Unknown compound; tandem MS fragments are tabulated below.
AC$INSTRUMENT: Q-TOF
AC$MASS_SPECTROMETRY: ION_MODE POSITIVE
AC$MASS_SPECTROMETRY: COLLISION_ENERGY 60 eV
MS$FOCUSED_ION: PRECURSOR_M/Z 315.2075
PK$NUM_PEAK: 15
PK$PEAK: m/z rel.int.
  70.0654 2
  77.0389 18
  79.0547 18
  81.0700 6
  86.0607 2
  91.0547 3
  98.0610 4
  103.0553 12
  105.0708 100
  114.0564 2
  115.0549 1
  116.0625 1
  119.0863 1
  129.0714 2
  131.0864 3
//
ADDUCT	[M+H]+
FORMULA	C19H26N2O2
GROUPS	amide; lactam; benzene ring
SMILES	C1CCC(CNC(=O)C2CCC(=O)NC2)(c2cccc(C)c2)C1
